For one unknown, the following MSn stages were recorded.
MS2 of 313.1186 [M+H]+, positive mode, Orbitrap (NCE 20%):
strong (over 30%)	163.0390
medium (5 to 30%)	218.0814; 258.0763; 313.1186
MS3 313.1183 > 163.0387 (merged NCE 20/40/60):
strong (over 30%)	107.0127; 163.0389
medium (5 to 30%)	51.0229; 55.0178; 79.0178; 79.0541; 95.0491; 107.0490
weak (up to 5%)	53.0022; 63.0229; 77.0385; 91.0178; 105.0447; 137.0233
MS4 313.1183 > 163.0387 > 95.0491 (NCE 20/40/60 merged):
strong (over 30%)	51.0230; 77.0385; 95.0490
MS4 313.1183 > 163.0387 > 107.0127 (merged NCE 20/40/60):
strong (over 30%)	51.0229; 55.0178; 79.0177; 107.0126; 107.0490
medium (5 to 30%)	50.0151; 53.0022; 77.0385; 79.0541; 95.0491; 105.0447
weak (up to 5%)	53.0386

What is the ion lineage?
C17H17N2O4+ -(C8H10N2O)-> C9H7O3+ -(C3O2)-> C6H7O+
C17H17N2O4+ -(C8H10N2O)-> C9H7O3+ -(C3H4O)-> C6H3O2+
1. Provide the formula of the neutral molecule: C17H16N2O4
2. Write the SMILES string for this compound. O=C(c1cccc2c1OCCO2)N1CC(Oc2ccncc2)C1
